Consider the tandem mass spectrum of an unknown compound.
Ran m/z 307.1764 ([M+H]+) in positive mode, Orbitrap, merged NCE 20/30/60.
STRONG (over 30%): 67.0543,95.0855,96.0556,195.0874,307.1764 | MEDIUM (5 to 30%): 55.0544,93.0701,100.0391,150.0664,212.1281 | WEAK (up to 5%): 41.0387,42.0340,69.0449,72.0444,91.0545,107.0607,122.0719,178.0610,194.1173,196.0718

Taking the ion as [M+H]+, the neutral mass is 307.1764 - 1.0073 = 306.1691 Da.
Accurate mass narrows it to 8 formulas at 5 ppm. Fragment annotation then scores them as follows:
C15H22N4O3 -0.2 ppm, 100%
C10H23ClN8O +2.6 ppm, 89%
C9H23N8O2P +3.2 ppm, 76%
Result: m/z 100.0391 explained (C4H6NO2+, C15H22N4O3); not explained (C10H23ClN8O).
On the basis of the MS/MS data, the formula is C15H22N4O3 (-0.2 ppm; 7 rings and double bonds).
Explained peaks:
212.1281 C11H18NO3+, loss of C4H5N3
195.0874 C8H11N4O2+, loss of C7H12O
150.0664 C7H8N3O+, loss of C8H15NO2
100.0391 C4H6NO2+, loss of C11H17N3O
96.0556 C4H6N3+, loss of C11H17NO3
95.0855 C7H11+, loss of C8H12N4O3
93.0701 C7H9+, loss of C8H14N4O3
67.0543 C5H7+, loss of C10H16N4O3
55.0544 C4H7+, loss of C11H16N4O3
Fragmentation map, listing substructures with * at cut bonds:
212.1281 *C(=O)CC(*)C(=O)NC1CCC(CO)CC1
195.0874 *NC(=O)C1CC(=O)N(c2cn[nH]c2)C1
150.0664 *C1CC(=O)N(c2cn[nH]c2)C1
96.0556 *CN(*)c1cn[nH]c1
Verdict: n1cc(N2CC(C(=O)NC3CCC(CO)CC3)CC2=O)c[nH]1 (formula C15H22N4O3).
